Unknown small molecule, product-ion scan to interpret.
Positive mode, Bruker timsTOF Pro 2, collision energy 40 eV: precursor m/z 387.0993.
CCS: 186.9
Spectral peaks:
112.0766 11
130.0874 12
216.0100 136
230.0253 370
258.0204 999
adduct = [M+H]+
neutral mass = 386.0912
precursor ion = C17H18F3N2O3S+
fragments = 258.0204 C11H7F3NOS+
formula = C17H17F3N2O3S
rdbe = 9
groups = carboxylic acid; amide; benzene ring; pyrrolidine; thiazole; trifluoromethyl
smiles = CC1(C(=O)O)CCN(C(=O)CCc2nc3cc(C(F)(F)F)ccc3s2)C1
